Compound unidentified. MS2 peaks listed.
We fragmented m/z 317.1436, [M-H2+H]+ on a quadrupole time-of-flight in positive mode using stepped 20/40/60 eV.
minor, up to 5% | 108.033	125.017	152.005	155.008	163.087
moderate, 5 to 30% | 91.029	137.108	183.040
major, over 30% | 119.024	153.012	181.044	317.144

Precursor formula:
C16H21N4OS+
Give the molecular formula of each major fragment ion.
181.044 C8H9N2OS+, 153.012 C6H5N2OS+, 137.108 C8H13N2+, 119.024 C6H3N2O+, 91.029 C5H3N2+
What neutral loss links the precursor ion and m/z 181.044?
C8H12N2
Write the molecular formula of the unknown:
C16H22N4OS
Degrees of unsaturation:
8
Does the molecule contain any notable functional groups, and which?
tertiary amine; urea; thioether; pyridine; pyrrolidine
Structural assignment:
CCSc1ccc(NC(=O)N2CCC(N3CC=CC3)C2)cn1
